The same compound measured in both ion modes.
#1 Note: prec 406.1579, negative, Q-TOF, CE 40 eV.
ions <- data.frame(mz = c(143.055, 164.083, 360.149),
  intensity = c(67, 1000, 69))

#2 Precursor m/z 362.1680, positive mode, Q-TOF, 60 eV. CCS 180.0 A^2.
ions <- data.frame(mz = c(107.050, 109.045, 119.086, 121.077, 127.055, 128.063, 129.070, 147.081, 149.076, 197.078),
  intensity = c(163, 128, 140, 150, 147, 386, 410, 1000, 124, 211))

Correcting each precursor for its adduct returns 361.1597 from 406.1579 as [M+HCOO]-, 361.1607 from 362.1680 as [M+H]+.
1. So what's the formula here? C19H21F2N3O2
2. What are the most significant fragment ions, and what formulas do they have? from the [M+HCOO]- precursor, 164.083 C8H10N3O-; 143.055 C7H7F2N-
3. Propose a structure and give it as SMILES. Cn1cc(C2CC2C(=O)NC2CCCc3cc(OC(F)F)ccc32)cn1
